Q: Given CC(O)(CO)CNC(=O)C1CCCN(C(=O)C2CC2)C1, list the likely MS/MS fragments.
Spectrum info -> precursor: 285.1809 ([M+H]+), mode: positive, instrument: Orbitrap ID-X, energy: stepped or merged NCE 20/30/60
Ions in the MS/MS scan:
over 30% | 69.033 [C4H5O+] / 84.081 [C5H10N+] / 112.076 [C6H10NO+] / 152.107 [C9H14NO+] / 180.102 [C10H14NO2+] / 267.170 [C14H23N2O3+] / 285.181 [C14H25N2O4+]
5 to 30% | 41.038 [C3H5+] / 197.128 [C10H17N2O2+] / 199.144 [C10H19N2O2+] / 217.155 [C10H21N2O3+] / 249.160 [C14H21N2O2+]
up to 5% | 56.049 [C3H6N+] / 69.070 [C5H9+] / 70.065 [C4H8N+] / 237.160 [C13H21N2O2+]
